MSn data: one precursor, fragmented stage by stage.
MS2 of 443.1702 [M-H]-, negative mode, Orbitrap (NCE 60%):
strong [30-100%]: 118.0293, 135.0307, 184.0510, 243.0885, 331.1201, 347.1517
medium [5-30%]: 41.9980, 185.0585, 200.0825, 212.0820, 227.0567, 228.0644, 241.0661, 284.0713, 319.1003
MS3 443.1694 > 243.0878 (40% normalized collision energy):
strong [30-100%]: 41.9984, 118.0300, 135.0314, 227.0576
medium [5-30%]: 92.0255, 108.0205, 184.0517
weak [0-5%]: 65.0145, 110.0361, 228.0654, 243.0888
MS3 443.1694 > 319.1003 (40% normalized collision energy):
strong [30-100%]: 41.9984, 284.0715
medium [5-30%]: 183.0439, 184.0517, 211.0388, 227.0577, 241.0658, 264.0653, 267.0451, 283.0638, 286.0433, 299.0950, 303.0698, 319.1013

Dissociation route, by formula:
C23H22F3N4O2- -(C11H11F3)-> C12H11N4O2-
formula	C23H23F3N4O2
smiles	c1cccc(CCNC(=O)c2cnn3c2NC(c2ccc(OC)cc2)CC3C(F)(F)F)c1
